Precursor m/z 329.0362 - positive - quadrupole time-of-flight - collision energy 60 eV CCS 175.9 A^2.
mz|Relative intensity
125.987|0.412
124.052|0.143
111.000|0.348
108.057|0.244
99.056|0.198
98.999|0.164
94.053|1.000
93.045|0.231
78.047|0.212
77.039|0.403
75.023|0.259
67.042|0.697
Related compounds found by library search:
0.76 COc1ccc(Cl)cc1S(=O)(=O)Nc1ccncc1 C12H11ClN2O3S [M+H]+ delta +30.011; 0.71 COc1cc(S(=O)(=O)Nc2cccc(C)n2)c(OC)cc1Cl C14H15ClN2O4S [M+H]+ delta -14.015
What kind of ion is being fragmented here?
[M+H]+
Neutral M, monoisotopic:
328.0285
Which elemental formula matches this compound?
C13H13ClN2O4S
Which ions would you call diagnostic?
77.039 = phenyl
Functional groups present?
methoxy, sulfonamide, benzene ring, pyridine, aryl chloride
Inferred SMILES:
COc1cc(S(=O)(=O)Nc2ccncc2)c(OC)cc1Cl
